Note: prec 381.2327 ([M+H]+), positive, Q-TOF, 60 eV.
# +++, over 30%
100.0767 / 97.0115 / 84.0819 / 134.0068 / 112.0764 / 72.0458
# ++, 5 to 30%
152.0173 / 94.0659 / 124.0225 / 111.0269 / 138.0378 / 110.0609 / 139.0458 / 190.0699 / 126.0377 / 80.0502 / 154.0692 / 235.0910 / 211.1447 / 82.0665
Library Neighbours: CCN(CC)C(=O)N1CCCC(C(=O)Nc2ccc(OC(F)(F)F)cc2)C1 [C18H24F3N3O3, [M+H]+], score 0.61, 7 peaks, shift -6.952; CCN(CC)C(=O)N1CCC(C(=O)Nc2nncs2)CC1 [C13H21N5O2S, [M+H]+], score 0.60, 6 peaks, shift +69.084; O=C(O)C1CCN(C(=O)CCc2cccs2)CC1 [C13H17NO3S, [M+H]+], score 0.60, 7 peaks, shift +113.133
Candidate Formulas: C12H32N10S2 (+0.4 ppm), C19H32N4O2S (+2.2 ppm), C14H33ClN8S (+4.4 ppm); 40 CHNOPSFCl formulas within 10 ppm
Formula: C19H32N4O2S
Fragments: 134.0068 C7H4NS+, 112.0764 C6H10NO+, 100.0767 C5H10NO+, 97.0115 C5H5S+, 84.0819 C5H10N+
Diagnostic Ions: 84.0819 = tetrahydropyridinium (piperidine type)
Smiles: CCN(CC)C(=O)N1CCCC(C(=O)NCC(c2cccs2)N(C)C)C1
